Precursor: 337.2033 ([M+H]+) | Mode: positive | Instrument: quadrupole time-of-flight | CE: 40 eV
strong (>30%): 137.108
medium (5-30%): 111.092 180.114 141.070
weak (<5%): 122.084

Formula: C20H24N4O
Rdbe: 11
Groups: urea, benzene ring, pyrazole
Smiles: Cc1nn(C)c(C)c1C(C)NC(=O)NCc1cccc2ccccc12
